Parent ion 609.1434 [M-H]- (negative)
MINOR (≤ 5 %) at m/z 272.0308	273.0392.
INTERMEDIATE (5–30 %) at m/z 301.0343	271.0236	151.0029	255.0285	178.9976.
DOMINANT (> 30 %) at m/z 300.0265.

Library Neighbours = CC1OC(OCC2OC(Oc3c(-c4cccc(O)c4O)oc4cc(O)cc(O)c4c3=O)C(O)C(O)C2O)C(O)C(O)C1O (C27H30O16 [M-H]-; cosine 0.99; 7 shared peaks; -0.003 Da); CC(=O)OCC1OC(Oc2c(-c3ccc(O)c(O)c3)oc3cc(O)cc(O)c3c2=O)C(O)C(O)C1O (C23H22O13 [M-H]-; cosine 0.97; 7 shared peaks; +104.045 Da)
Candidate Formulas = C20H33Cl2N10O4PS (-2.4 ppm), C14H32Cl2F3N10O7P (-2.5 ppm), C26H29F6N2O4PS (+2.8 ppm), C23H34ClF2N6O3PS2 (-3.5 ppm), C27H30O16 (-4.4 ppm); 507 CHNOPSFCl formulas within 5 ppm
Formula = C27H30O16
Class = Flavonoid glycosides
Groups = phenol, alcohol, glycoside, benzene ring
Name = RUTIN
Smiles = OC1C(Oc2c(-c3ccc(O)c(O)c3)oc3cc(O)cc(O)c3c2=O)OC(COC2OC(C)C(O)C(O)C2O)C(O)C1O
Reported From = Hypericum perforatum, Styphnolobium japonicum, Vitis vinifera, Ginkgo biloba and others
Instrument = Orbitrap ID-X
Collision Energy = NCE 45%
